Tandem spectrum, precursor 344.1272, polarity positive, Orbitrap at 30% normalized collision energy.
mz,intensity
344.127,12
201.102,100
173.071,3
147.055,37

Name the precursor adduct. [M+H]+
What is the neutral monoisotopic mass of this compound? 343.1200
Peak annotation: 201.102 C12H13N2O+; 147.055 C8H7N2O+
Formula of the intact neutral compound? C17H18ClN5O
Note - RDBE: 11
Annotation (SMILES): CN(c1ncc(Cl)cn1)C1CCN(c2nc3ccccc3o2)CC1
Identify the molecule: N-[1-(1,3-benzoxazol-2-yl)piperidin-4-yl]-5-chloro-N-methylpyrimidin-2-amine
